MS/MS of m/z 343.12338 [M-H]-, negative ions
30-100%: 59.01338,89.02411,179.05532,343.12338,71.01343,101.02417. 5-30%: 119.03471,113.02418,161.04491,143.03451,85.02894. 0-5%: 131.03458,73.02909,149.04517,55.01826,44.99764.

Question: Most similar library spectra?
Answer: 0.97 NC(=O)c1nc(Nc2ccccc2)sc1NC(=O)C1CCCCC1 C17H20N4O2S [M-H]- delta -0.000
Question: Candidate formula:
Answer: C12H24O11
Question: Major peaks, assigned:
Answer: 179.05532 C6H11O6-; 101.02417 C4H5O3-; 89.02411 C3H5O3-; 71.01343 C3H3O2-; 59.01338 C2H3O2-
Question: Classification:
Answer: Lipids and lipid-like molecules > Fatty Acyls > Fatty acyl glycosides
Question: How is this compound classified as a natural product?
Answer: Carbohydrates / Saccharides / Disaccharides
Question: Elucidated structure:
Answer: OCC(O)C(O)C(OC1OC(CO)C(O)C(O)C1O)C(O)CO
Question: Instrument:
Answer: Orbitrap ID-X
Question: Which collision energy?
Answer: merged NCE 20/30/60
